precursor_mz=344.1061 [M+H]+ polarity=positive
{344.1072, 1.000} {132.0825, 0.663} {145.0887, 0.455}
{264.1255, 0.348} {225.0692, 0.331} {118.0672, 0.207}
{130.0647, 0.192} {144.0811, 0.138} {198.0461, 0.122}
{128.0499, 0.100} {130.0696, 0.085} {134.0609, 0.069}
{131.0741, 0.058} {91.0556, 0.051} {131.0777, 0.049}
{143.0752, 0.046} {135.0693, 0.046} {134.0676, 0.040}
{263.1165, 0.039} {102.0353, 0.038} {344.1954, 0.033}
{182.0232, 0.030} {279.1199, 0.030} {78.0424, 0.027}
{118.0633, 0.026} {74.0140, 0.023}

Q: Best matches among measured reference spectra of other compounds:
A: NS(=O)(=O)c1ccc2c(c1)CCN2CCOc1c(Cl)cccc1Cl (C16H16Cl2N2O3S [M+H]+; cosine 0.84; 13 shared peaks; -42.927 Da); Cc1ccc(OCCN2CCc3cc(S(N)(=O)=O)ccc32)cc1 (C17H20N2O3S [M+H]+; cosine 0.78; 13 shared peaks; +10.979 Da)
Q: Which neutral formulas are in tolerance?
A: C17H17N3O3S (-0.7 ppm), C12H24Cl2N3O2P (+1.5 ppm), C13H18F4NO3P (+8.1 ppm), C12H14F5N3O3 (+9.6 ppm); 77 CHNOPSFCl formulas within 10 ppm
Q: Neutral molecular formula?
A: C17H17N3O3S
Q: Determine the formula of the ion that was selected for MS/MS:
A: C17H18N3O3S+
Q: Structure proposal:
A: O=S(N)(=O)c1ccc2c(c1)CCN2CCOc1cccc(C#N)c1
Q: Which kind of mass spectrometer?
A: Bruker timsTOF Pro 2
Q: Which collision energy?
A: 20/40/60 eV combined
Q: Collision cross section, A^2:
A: 192.1
